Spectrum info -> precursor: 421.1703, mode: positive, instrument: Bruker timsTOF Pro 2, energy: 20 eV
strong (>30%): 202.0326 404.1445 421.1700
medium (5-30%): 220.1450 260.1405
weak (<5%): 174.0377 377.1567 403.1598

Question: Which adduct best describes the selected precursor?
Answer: [M+H]+
Question: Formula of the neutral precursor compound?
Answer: C23H24N4O2S
Question: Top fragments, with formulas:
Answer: 404.1445 C23H22N3O2S+, 260.1405 C14H18N3O2+, 202.0326 C11H8NOS+
Question: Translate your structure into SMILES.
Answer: C1CCOC1Cn1c(C)c(C)c(C#N)c1NC(=O)CSc1ccc2ccccc2n1
